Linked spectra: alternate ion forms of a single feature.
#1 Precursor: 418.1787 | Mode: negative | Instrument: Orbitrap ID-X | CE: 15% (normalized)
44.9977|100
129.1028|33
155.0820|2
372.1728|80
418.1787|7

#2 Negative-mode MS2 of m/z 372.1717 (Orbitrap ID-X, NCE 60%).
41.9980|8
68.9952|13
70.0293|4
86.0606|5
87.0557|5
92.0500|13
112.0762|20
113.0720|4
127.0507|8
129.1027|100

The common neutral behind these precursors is 373.1805 from 418.1787 as [M+HCOO]-; 373.1790 from 372.1717 as [M-H]-.
{"formula": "C20H24FN3O3", "fragments": "from the [M-H]- precursor, 129.1027 C6H13N2O-; 127.0507 C5H7N2O2-; 112.0762 C6H10NO-; 92.0500 C6H6N-; 41.9980 CNO-", "smiles": "CCCNC(=O)C(C)NC(=O)NCc1cccc(Oc2ccccc2F)c1", "name": "2-[({[3-(2-fluorophenoxy)phenyl]methyl}carbamoyl)amino]-N-propylpropanamide"}
